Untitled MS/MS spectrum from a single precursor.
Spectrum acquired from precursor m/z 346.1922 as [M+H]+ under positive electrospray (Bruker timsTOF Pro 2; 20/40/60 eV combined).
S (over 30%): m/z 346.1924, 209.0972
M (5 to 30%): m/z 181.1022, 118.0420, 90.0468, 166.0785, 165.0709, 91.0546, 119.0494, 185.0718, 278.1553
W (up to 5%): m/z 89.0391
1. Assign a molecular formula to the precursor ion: C22H24N3O+
2. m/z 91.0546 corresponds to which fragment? C7H7+
3. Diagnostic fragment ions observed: 91.0546 = benzyl/tropylium
4. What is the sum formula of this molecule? C22H23N3O
5. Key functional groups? amide; benzene ring; pyrrolidine; imidazole
6. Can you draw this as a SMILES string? O=C(c1cccc(Cn2ccnc2)c1)N1CCCC1Cc1ccccc1
7. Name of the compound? 1-{[3-(2-benzylpyrrolidine-1-carbonyl)phenyl]methyl}-1H-imidazole
